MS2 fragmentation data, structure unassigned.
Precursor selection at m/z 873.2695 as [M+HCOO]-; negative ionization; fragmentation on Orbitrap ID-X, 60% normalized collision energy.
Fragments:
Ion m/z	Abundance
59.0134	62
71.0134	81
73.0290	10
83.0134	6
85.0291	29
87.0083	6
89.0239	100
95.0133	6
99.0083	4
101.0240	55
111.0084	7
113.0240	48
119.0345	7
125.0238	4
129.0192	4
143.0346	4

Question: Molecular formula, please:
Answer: C30H52O26
Question: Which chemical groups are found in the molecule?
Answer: alcohol; glycoside
Question: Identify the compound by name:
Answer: 1F-Fructofuranosylnystose
Question: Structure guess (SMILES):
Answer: OCC1OC(OC2(COC3(COC4(COC5(CO)OC(CO)C(O)C5O)OC(CO)C(O)C4O)OC(CO)C(O)C3O)OC(CO)C(O)C2O)C(O)C(O)C1O
Question: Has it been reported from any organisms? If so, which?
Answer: Saussurea costus, Allium cepa
